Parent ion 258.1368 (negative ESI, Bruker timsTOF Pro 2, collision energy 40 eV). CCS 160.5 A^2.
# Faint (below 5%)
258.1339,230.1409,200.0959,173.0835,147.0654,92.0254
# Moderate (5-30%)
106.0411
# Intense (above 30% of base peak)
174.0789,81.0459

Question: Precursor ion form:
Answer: [M-H]-
Question: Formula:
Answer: C13H17N5O
Question: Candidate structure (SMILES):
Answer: Cc1nccn1-c1cncc(NC2CCCC2O)n1
